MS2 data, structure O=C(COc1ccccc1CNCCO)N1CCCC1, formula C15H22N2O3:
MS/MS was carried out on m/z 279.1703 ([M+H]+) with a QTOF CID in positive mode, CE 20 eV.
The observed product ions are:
mz,intensity
218.1179,100
279.1705,68
190.1235,47
121.0655,13
112.0763,3
